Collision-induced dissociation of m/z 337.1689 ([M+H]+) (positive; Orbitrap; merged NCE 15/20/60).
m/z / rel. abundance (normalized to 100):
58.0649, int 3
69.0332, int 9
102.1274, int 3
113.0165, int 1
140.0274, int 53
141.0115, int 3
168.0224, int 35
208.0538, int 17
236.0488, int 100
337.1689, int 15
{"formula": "C16H24N4O2S", "smiles": "CC(C)N(C(=O)CSc1ccc(NC(=O)C2CC2)nn1)C(C)C"}
